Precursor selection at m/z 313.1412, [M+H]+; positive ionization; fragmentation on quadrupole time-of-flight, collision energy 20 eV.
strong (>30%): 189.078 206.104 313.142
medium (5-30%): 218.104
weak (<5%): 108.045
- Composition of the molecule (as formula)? C15H16N6O2
- Structure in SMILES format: O=C(NCc1ccc(O)nc1)c1cn(C)nc1-c1cnn(C)c1
